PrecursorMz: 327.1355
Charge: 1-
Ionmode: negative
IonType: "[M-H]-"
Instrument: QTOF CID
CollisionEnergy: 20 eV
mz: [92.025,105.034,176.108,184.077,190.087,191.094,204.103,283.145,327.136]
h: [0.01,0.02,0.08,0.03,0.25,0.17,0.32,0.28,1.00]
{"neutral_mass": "328.1423", "formula": "C18H20N2O4", "smiles": "CCCC(NC(=O)c1cccc(OCc2cccnc2)c1)C(=O)O"}
